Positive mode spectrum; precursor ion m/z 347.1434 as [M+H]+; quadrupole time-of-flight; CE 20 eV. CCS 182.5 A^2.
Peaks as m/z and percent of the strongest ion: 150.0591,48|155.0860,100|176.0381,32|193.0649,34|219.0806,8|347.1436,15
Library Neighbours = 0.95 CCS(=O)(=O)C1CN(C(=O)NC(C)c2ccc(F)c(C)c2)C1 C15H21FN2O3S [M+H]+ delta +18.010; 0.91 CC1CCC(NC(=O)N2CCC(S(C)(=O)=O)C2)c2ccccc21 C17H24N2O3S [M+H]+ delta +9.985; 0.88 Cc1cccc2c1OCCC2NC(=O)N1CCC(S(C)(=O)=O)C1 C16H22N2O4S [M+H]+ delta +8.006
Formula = C18H22N2O3S
Fragments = 176.0381 C6H10NO3S+; 155.0860 C12H11+; 150.0591 C5H12NO2S+
Smiles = C1CN(C(=O)NC(C)c2ccc3ccccc3c2)CC1S(C)(=O)=O
